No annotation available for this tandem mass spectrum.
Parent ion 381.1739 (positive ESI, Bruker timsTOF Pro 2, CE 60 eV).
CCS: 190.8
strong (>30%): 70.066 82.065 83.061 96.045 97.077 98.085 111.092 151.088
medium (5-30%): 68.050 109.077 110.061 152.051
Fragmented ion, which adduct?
[M+H]+
Molecular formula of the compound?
C18H22F2N4O3
Putative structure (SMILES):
Cc1cc(CN2CCN(CC(=O)Nc3ccccc3OC(F)F)CC2)on1
